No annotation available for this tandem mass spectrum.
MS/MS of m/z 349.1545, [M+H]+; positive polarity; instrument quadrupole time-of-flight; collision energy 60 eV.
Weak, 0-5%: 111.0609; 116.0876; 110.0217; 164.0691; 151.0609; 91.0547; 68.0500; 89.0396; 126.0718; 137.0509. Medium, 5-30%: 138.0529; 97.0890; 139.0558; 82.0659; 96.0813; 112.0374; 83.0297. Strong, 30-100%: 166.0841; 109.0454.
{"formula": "C16H20F4N2O2", "name": "2-(5-fluoro-2-methoxyphenyl)-N-[1-methyl-6-(trifluoromethyl)piperidin-3-yl]acetamide", "smiles": "COc1ccc(F)cc1CC(=O)NC1CCC(C(F)(F)F)N(C)C1"}
